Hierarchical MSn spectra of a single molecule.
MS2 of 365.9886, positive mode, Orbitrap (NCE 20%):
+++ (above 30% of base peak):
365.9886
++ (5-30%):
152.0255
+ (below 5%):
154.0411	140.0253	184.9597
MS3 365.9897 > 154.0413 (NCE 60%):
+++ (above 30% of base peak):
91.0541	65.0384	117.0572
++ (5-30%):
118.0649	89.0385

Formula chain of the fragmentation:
C16H14BrClNO2+ -(C8H5BrO2)-> C8H9ClN+
Question: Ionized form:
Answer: [M+H]+
Question: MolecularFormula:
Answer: C16H13BrClNO2
Question: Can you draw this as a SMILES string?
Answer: Cc1cccc(Cl)c1N1Cc2cc(Br)ccc2OCC1=O
